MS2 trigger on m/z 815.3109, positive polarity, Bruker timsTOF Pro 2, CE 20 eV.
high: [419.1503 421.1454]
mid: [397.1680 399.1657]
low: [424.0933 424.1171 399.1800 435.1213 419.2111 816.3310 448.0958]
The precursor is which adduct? [2M+Na]+. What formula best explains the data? C23H25ClN2O2. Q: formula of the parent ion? C46H50Cl2N4NaO4+.
